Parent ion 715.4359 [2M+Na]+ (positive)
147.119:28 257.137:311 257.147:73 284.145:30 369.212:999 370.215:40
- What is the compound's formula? C16H26N8O
- Annotate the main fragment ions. 369.212 C16H26N8NaO+; 257.137 C12H18N4NaO+
- Proposed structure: CCCn1nnnc1CNC1CC(=O)N(C)C1c1c(C)nn(C)c1C
- Instrument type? Bruker timsTOF Pro 2
- Collision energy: 60 eV
- Collision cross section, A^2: 268.7
